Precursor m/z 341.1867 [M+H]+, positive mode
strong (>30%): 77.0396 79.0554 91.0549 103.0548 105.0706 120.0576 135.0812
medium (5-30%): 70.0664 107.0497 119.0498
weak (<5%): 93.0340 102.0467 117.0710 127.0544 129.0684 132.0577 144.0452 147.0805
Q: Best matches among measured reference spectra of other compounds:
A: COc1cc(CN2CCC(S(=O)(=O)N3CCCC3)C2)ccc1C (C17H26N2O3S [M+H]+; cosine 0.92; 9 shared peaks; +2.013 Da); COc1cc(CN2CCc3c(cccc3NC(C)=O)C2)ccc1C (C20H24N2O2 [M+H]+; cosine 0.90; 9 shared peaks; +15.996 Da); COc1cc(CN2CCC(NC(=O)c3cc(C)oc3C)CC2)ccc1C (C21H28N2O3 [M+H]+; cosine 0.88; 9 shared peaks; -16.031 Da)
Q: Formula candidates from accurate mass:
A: C20H24N2O3 (+2.1 ppm), C18H26F2N2S (+2.8 ppm), C14H26F2N2O5 (-4.6 ppm), C15H22F2N6O (-8.5 ppm), C25H24O (-9.7 ppm); 41 CHNOPSFCl formulas within 10 ppm
Q: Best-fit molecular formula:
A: C20H24N2O3
Q: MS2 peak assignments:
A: 135.0812 C9H11O+, 120.0576 C8H8O+, 91.0549 C7H7+
Q: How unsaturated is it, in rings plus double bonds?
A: 10
Q: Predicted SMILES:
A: COc1cc(CNC(=O)N2CCC(Oc3ccccc3)C2)ccc1C
Q: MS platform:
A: Bruker timsTOF Pro 2
Q: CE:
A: 60 eV
Q: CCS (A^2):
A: 187.5
